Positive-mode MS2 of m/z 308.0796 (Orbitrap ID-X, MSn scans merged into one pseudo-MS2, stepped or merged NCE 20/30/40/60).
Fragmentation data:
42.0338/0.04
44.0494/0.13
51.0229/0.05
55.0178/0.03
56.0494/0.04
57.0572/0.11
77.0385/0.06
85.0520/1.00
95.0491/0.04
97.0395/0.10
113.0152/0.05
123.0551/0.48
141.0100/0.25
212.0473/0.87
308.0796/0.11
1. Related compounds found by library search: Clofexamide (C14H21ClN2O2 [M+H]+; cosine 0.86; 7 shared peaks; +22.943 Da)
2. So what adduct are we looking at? [M+H]+
3. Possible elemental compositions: C14H14ClN3O3 (-0.1 ppm), C9H15Cl2N7O (+2.6 ppm), C9H14ClF4N3O2 (+4.1 ppm); 27 CHNOPSFCl formulas within 5 ppm
4. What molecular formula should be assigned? C14H14ClN3O3
5. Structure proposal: O=C(COc1ccc(Cl)cc1)NCCn1ncccc1=O
